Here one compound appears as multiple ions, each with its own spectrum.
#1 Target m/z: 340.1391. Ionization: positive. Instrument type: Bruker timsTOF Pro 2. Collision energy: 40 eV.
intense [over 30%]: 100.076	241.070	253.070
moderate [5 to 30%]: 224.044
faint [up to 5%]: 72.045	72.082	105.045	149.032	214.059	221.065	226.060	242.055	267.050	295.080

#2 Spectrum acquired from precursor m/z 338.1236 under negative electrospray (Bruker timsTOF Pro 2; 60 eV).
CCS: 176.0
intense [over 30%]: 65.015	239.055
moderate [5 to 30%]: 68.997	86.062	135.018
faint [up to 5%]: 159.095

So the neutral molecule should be 339.1318 from 340.1391 as [M+H]+; 339.1309 from 338.1236 as [M-H]-.
Identify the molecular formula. C15H16F3N5O
Identify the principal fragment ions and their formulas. from the [M-H]- precursor, 239.055 C10H6F3N4-, 86.062 C4H8NO-, 68.997 CF3-
2D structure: CN(C)C(=O)CCNc1cc(C(F)(F)F)nc(-c2cccnc2)n1
